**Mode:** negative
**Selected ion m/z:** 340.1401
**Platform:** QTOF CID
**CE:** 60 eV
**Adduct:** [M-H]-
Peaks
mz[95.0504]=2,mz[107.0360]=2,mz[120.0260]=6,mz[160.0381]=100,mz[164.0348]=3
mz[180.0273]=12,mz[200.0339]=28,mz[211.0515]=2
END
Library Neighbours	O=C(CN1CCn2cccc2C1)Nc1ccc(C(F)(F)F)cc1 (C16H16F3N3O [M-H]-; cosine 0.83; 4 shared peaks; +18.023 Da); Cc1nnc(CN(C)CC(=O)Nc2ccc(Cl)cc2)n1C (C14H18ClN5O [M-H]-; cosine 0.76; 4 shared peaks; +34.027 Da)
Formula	C15H18F3N5O
Groups	amide; tertiary amine; benzene ring; trifluoromethyl
Smiles	Cc1nnc(CN(C)CC(=O)Nc2cccc(C(F)(F)F)c2)n1C
